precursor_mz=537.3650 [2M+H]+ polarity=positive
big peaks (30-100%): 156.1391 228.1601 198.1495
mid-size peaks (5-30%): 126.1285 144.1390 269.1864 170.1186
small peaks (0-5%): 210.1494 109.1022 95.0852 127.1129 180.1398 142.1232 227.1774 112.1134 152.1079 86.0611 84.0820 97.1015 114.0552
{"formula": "C14H24N2O3", "fragments": "269.1864 C14H25N2O3+, 210.1494 C12H20NO2+, 198.1495 C11H20NO2+, 170.1186 C9H16NO2+, 156.1391 C9H18NO+, 144.1390 C8H18NO+, 126.1285 C8H16N+, 109.1022 C8H13+", "smiles": "CCCC1(CO)CCN(C(=O)C2CN(C(C)=O)C2)C1", "name": "1-{3-[3-(hydroxymethyl)-3-propylpyrrolidine-1-carbonyl]azetidin-1-yl}ethan-1-one", "instrument": "Bruker timsTOF Pro 2", "collision_energy": "60 eV", "ccs": "221.9"}
